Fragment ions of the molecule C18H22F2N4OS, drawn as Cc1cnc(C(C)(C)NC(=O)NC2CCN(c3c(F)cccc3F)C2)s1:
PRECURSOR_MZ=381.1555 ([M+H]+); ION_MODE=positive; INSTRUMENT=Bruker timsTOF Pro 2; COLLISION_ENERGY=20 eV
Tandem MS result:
140.053 (999, C7H10NS+), 157.080 (263), 182.079 (22, C10H10F2N+), 183.060 (148), 199.105 (180, C10H13F2N2+), 225.085 (49), 242.111 (59, C11H14F2N3O+), 381.157 (96, C18H23F2N4OS+)
